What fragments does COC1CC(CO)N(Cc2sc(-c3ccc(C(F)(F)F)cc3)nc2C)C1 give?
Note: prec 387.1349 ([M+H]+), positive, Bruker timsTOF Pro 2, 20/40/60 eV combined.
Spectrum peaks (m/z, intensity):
strong (>30%): 256.0411 [C12H9F3NS+]
medium (5-30%): 85.0114
weak (<5%): 387.1356 [C18H22F3N2O2S+]
Ion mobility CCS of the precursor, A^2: 192.9
